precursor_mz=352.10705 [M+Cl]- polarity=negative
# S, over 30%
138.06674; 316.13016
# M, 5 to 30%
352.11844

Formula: C16H19N3O4
Fragments: 316.13016 C16H18N3O4-, 138.06674 C6H8N3O-
Rdbe: 9
Smiles: n1c(CNC(=O)Cc2ccc(OC)c(OC)c2)[nH]c(C)cc1=O
Instrument: Orbitrap ID-X
Collision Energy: NCE 20
